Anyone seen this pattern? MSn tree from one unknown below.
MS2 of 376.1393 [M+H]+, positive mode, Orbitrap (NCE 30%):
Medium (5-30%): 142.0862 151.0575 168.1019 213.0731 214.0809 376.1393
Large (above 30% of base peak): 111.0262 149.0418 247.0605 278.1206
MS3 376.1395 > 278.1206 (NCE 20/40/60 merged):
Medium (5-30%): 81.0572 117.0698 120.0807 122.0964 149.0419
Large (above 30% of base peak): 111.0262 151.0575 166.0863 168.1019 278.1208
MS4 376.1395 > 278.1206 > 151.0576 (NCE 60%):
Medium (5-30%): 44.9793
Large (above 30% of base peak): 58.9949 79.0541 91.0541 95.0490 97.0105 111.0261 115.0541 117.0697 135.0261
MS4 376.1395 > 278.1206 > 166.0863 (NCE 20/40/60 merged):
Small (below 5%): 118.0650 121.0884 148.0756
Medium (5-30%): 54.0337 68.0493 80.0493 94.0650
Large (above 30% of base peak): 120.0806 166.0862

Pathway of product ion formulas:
C20H26NO2S2+ -(C5H6S)-> C15H20NO2S+ -(C6H9NO2)-> C9H11S+
FORMULA	C20H25NO2S2
CLASS	Piperidinecarboxylic acids and derivatives
NAME	tiagabine
SMILES	Cc1ccsc1C(=CCCN1CCCC(C(=O)O)C1)c1sccc1C
